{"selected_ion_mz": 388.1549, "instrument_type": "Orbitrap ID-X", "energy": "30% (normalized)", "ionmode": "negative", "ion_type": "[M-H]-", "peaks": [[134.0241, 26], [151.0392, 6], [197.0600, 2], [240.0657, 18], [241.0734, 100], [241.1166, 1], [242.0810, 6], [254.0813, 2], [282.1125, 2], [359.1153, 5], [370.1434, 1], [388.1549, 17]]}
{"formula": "C24H23NO4", "fragments": "359.1153 C22H17NO4-, 242.0810 C14H12NO3-, 241.0734 C14H11NO3-, 240.0657 C14H10NO3-, 134.0241 C7H4NO2-", "smiles": "CCC(Oc1cccc(NC(=O)c2cccc(OC)c2)c1)C(=O)c1ccccc1"}
